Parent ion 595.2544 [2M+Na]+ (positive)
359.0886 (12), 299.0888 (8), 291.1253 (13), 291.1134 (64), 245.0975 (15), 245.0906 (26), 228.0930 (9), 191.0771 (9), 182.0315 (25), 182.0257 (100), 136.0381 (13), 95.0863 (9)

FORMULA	C16H18N2O3
FRAGMENTS	136.0381 C7H6NO2+; 95.0863 C7H11+
GROUPS	amide, benzene ring, pyridine
SMILES	c1(NC(=O)c2ccn(C)c(=O)c2)ccccc1OC(C)C
NAME	1-methyl-2-oxo-N-[2-(propan-2-yloxy)phenyl]-1,2-dihydropyridine-4-carboxamide
INSTRUMENT	Bruker timsTOF Pro 2
COLLISION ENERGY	60 eV
CCS	241.1
